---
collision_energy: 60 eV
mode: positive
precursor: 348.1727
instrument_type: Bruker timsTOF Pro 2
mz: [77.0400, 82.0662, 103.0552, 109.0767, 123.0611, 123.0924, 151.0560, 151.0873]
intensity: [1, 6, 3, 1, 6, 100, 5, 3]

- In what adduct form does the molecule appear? [M+H]+
- Formula: C18H22FN3O3
- Rings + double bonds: 9
- Which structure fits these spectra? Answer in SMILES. Cn1nc(C)c(CC(=O)NCCc2cc(F)cc3c2OCOC3)c1C
